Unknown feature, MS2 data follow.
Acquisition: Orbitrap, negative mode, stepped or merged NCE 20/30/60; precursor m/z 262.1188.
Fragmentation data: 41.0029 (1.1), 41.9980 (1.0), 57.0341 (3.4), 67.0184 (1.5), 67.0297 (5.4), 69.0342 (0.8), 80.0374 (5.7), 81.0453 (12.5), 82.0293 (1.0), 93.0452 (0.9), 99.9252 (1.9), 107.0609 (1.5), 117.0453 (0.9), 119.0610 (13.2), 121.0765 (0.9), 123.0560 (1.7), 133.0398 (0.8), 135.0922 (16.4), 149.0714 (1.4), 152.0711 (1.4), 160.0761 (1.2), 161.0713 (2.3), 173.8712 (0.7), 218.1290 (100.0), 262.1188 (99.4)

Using [M-H]-, the arithmetic 262.1188 + 1.0073 gives 263.1261 Da for M.
5 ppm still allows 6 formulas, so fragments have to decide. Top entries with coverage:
C7H18N7O2P +0.4 ppm, 40%
C11H19F2N3S -2.7 ppm, 32%
C13H17N3O3 -3.5 ppm, 99%
The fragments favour C13H17N3O3 (-3.5 ppm; RDBE 7).
Explained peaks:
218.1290 C12H16N3O-, loss of carbon dioxide (CO2)
135.0922 C8H11N2-, loss of C5H5NO3
119.0610 C7H7N2-, loss of C6H9NO3
81.0453 C4H5N2-, loss of C9H11NO3
80.0374 C4H4N2-, loss of C9H12NO3
67.0297 C3H3N2-, loss of C10H13NO3
57.0341 C3H5O-, loss of C10H11N3O2
Matched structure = rac-(2R,3R)-1-cyclopropyl-2-(1-methyl-1H-imidazol-5-yl)-6-oxopiperidine-3-carboxylic acid, C13H17N3O3, Cn1cncc1C1C(C(=O)O)CCC(=O)N1C1CC1
